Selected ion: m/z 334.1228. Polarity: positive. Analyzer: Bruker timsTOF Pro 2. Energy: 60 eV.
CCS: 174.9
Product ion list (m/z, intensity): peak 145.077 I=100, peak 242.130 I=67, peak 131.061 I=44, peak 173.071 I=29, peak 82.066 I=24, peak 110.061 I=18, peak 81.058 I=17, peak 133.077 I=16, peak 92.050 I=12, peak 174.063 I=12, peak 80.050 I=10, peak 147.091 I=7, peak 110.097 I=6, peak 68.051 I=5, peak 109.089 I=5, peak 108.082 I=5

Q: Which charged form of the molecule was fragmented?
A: [M+H]+
Q: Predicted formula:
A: C16H19N3O3S
Q: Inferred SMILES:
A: Cc1nc2ccccc2n1CC(=O)N1CC2CCS(=O)(=O)C2C1
